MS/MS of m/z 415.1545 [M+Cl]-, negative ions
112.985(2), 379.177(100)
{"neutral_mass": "380.1848", "formula": "C21H24N4O3", "fragments": "379.177 C21H23N4O3-", "smiles": "CCC(=O)N1CCCN(C(=O)c2cccc(NC(=O)c3cccnc3)c2)CC1", "instrument": "Orbitrap ID-X", "collision_energy": "NCE 20"}
